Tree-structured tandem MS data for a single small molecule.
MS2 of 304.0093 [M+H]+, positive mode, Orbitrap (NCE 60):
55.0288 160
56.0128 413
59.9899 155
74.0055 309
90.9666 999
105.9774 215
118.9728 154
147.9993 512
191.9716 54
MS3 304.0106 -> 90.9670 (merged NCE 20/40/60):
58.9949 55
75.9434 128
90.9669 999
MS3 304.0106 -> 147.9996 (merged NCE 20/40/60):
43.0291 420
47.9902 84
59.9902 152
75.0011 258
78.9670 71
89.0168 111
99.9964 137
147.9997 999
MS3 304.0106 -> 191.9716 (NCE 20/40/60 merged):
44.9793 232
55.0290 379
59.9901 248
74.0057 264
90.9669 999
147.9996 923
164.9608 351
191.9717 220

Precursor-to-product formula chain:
C7H10N7OS3+ -(C4H4N4OS)-> C3H6N3S2+
C7H10N7OS3+ -(C3H4N4O)-> C4H6N3S3+
{"formula": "C7H9N7OS3", "smiles": "CSc1nnc(NC(=O)CSc2nnnn2C)s1"}
